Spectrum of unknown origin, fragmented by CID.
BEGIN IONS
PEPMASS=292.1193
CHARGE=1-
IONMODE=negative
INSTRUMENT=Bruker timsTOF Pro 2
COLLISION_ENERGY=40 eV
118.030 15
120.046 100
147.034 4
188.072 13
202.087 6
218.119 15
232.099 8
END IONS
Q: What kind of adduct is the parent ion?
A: [M-H]-
Q: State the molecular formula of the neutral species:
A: C15H19NO5
Q: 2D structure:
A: COc1ccc(C(NC(=O)C2CCCOC2)C(=O)O)cc1
